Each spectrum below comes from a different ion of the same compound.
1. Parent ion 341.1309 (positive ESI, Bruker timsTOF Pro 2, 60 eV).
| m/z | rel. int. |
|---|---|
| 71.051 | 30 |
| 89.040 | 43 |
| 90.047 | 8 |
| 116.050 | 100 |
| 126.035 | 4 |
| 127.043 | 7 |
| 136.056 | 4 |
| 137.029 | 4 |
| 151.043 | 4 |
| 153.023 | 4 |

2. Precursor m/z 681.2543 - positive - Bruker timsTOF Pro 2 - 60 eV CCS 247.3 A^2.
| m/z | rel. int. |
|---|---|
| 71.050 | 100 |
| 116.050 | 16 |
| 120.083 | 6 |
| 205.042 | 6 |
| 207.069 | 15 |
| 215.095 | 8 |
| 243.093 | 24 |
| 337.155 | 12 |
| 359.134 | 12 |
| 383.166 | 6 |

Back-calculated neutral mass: 340.1236 from 341.1309 as [M+H]+, 340.1235 from 681.2543 as [2M+H]+.
{"formula": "C19H17FN2O3", "fragments": "from the [M+H]+ precursor, 153.023 C7H4FNO2+; 136.056 C8H7FN+; 127.043 C6H6FNO+; 126.035 C6H5FNO+; 71.051 C4H7O+", "smiles": "N#Cc1cccc(COc2ccc(NC(=O)C3CCCO3)cc2F)c1"}
